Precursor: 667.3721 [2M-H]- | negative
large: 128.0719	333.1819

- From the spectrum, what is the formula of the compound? C18H26N2O4
- Annotate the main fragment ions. 333.1819 C18H25N2O4-; 128.0719 C6H10NO2-
- What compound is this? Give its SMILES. O=C(O)C1CCCN(C(=O)NCCOc2ccccc2C(C)C)C1
- Instrument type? Bruker timsTOF Pro 2
- Which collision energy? stepped 20/40/60 eV
- Collision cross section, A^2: 260.5
